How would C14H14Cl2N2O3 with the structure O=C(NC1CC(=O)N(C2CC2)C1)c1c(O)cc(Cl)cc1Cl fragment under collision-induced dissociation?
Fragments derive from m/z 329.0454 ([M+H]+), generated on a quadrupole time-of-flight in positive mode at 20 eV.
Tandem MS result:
(96.081,0.126)
(124.076,1.000)
(141.102,0.100)
(188.951,0.030)
(205.978,0.036)
(229.977,0.024)
(329.046,0.117)
Ion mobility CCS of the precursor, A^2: 174.9
